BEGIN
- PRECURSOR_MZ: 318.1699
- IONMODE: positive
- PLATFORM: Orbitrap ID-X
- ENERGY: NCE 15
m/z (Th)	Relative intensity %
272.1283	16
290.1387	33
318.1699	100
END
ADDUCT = [M+H]+
NEUTRAL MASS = 317.1627
FORMULA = C18H23NO4
FRAGMENTS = 290.1387 C16H20NO4+, 272.1283 C16H18NO3+
NEUTRAL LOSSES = C2H4 (ethylene) to 290.1387, C2H6O (ethanol) to 272.1283
GROUPS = ester, benzene ring, pyridine
SMILES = CCCCCCn1c(=O)c(C(=O)OCC)c(O)c2ccccc21
